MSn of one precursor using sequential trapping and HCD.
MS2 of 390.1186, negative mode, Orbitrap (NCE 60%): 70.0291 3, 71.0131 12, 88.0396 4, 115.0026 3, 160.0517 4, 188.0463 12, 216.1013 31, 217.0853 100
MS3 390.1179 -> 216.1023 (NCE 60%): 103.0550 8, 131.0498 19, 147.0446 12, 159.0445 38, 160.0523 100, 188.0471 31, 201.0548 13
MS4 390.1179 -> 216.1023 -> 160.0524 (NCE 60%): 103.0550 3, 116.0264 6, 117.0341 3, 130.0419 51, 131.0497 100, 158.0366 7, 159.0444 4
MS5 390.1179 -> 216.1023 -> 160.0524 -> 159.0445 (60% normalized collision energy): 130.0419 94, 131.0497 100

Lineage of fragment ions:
C19H20NO8- -(C6H6O6)-> C13H14NO2- -(C3H6N)-> C10H8O2- -(H)-> C10H7O2-
ADDUCT: [M-H]-
FORMULA: C19H21NO8
SMILES: CCCc1cc(=O)oc2c(C)c(OCC(=O)NC(CC(=O)O)C(=O)O)ccc12
NAME: EiM07-16913
